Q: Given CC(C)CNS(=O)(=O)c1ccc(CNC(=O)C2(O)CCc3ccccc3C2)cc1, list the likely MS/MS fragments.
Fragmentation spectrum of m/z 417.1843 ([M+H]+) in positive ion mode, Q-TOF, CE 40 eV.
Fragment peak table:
162.128|100
131.086|31
106.066|12
91.055|5
129.071|4
196.007|3
219.117|3
CCS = 203.2
